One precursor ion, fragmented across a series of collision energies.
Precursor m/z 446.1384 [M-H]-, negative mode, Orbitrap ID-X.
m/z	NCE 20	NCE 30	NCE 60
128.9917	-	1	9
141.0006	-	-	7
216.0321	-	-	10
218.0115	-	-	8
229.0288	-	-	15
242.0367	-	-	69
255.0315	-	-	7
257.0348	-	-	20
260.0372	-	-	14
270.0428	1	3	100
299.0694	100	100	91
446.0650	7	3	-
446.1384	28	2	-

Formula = C24H22ClN5O2
Smiles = CCc1ccc(NC(=O)N2CCc3nc4cc(-c5ccccc5Cl)[nH]n4c(=O)c3C2)cc1
